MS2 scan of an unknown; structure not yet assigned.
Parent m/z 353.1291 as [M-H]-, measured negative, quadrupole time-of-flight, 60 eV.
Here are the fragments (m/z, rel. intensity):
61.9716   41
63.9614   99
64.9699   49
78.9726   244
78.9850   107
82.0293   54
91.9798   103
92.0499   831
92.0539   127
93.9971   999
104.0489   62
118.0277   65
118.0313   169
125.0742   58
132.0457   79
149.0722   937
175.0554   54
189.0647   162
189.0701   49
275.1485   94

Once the [M-H]- adduct is accounted for, M = 353.1291 + 1.0073 = 354.1364 Da.
Even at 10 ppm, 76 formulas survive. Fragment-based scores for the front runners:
C15H22N4O4S +0.6 ppm, 99%
C14H20FN6O2P -1.6 ppm, 92%
C12H23FN4O5S -2.7 ppm, 98%
C13H27N2O5PS -4.1 ppm, 94%
C11H21F2N6O3P -4.8 ppm, 92%
Taking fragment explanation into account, C15H22N4O4S ranks highest (+0.6 ppm; RDBE 7).
Fragments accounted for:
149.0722 C8H9N2O-, loss of C7H12N2O3S
118.0313 C7H4NO-, loss of C8H17N3O3S
93.9971 CH4NO2S-, loss of C14H17N3O2
92.0499 C6H6N-, loss of C9H15N3O4S
78.9726 HNO2S-, loss of C15H20N3O2
Fragment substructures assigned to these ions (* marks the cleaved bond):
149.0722 *Nc1cccc(C(=O)NC)c1
93.9971 *N(*)S(C)(=O)=O
92.0499 *Nc1cccc(*)c1
All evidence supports C15H22N4O4S with the connectivity CNC(=O)c1cccc(NC(=O)CN2CCN(S(C)(=O)=O)CC2)c1.
